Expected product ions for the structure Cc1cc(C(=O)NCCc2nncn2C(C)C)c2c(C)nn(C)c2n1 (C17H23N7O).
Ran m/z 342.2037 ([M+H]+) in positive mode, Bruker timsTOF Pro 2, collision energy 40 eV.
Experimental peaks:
96.0567/25 [C4H6N3+] 138.1034/7 [C7H12N3+] 160.0876/100 [C9H10N3+] 188.0826/59 [C10H10N3O+] 217.1095/3 [C11H13N4O+] 300.1575/3 [C14H18N7O+]
Collision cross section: 189.1
